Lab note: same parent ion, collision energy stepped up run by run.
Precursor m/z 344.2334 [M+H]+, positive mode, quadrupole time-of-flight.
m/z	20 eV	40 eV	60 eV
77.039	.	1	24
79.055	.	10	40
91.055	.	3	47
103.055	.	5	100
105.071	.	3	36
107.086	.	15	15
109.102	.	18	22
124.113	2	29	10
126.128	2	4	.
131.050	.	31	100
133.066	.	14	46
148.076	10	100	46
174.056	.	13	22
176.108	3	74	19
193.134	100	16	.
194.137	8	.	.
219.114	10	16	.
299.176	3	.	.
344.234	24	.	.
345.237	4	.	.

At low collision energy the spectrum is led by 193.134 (C11H17N2O+); at high energy, 131.050 (C9H7O+) takes over.
Which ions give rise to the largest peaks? 219.114 C12H15N2O2+; 193.134 C11H17N2O+; 176.108 C11H14NO+; 174.056 C10H8NO2+; 148.076 C9H10NO+; 133.066 C9H9O+; 131.050 C9H7O+; 124.113 C8H14N+
Proposed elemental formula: C20H29N3O2
Name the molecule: 3-(2-{[({bicyclo[2.2.1]heptan-2-yl}methyl)carbamoyl]amino}ethyl)-N,N-dimethylbenzamide
Which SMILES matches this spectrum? CN(C)C(=O)c1cccc(CCNC(=O)NCC2CC3CCC2C3)c1
